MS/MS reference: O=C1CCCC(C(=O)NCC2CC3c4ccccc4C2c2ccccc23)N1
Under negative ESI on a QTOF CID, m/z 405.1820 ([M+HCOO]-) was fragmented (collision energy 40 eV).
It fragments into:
96.0447:28
98.0602:21
154.0874:29
179.0864:66
181.0984:1000
359.1763:601
Collision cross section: 202.4
